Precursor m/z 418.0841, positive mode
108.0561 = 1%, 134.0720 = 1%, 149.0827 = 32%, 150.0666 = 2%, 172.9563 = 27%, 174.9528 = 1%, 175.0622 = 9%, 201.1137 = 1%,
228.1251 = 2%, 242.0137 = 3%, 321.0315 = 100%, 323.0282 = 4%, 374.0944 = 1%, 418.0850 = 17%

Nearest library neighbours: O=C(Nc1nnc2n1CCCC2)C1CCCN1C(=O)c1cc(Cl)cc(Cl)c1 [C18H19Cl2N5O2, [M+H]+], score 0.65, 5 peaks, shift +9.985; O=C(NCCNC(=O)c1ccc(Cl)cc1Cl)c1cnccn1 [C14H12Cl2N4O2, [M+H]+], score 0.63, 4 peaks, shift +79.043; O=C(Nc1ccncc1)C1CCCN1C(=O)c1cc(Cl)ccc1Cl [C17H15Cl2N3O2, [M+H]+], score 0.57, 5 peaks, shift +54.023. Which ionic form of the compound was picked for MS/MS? [M+H]+. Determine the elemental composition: C19H17Cl2N5O2. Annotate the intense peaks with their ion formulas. 175.0622 C8H7N4O+, 172.9563 C7H3Cl2O+, 149.0827 C7H9N4+. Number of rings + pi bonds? 13. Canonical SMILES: C(=O)(c1ccc(Cl)c(Cl)c1)N1CCCC1C(=O)Nc1ccc2nc(C)nn2c1. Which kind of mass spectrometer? Bruker timsTOF Pro 2. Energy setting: 40 eV. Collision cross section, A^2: 206.3.
